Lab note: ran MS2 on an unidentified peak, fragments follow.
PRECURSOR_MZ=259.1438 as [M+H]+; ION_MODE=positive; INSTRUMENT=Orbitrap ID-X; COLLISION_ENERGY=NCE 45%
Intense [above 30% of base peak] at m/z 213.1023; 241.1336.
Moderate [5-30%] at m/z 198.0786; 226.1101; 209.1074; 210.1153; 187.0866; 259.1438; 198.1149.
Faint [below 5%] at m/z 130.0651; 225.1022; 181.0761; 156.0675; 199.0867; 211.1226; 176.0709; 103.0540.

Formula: C15H18N2O2
Smiles: OC1CCCN(c2nccc3c(OC)cccc23)C1
